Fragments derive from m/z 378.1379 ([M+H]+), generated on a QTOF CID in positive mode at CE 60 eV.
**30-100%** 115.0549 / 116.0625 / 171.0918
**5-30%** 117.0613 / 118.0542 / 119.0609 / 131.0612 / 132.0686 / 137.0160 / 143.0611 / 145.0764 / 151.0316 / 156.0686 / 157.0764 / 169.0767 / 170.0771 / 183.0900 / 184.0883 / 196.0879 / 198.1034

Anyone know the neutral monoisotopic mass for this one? 377.1295. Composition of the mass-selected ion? C22H21ClN3O+. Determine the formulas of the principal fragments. 198.1034 C12H12N3+; 171.0918 C11H11N2+; 157.0764 C10H9N2+; 156.0686 C10H8N2+; 151.0316 C9H8Cl+; 119.0609 C7H7N2+; 116.0625 C9H8+; 115.0549 C9H7+. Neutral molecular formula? C22H20ClN3O. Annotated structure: O=C(N1CC=C(c2ccnc3[nH]ccc23)CC1)C1(c2cccc(Cl)c2)CC1.
